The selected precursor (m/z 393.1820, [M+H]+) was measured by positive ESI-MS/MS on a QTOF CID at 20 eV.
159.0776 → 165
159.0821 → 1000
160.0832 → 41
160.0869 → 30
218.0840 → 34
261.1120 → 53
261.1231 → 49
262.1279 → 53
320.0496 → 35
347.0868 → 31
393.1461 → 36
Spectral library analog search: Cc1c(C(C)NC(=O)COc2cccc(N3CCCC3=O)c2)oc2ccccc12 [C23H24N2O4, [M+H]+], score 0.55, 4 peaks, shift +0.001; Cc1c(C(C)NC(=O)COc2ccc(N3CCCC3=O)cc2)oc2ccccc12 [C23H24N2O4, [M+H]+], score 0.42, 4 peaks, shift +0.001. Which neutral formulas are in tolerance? C13H28ClF3N6S (+2.7 ppm), C23H24N2O4 (+2.8 ppm), C21H21FN6O (-3.5 ppm), C21H24N6S (-9.2 ppm); 107 CHNOPSFCl formulas within 10 ppm. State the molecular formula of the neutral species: C23H24N2O4. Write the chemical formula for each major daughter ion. 262.1279 C18H16NO+; 159.0821 C11H11O+. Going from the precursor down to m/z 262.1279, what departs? C5H9NO3. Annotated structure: Cc1c(C(C)NC(=O)COc2cccc(NC(=O)C3CC3)c2)oc2ccccc12.
